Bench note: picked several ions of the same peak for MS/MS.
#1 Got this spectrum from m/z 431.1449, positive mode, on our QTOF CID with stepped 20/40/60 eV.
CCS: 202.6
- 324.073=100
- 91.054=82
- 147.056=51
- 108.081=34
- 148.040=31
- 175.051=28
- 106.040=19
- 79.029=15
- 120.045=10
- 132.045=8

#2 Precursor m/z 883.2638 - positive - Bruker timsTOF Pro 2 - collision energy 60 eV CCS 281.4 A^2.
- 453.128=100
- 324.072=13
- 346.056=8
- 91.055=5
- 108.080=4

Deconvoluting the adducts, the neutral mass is 430.1376 from 431.1449 as [M+H]+, 430.1373 from 883.2638 as [2M+Na]+.
Q: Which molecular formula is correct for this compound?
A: C22H18N6O4
Q: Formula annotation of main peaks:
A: from the [2M+Na]+ precursor, 453.128 C22H18N6NaO4+, 108.080 C7H10N+, 91.055 C7H7+
Q: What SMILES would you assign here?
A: O=C(Cn1c(-c2ncccn2)noc1=O)Nc1ccccc1C(=O)NCc1ccccc1
Q: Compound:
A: N-benzyl-2-{2-[5-oxo-3-(pyrimidin-2-yl)-4,5-dihydro-1,2,4-oxadiazol-4-yl]acetamido}benzamide
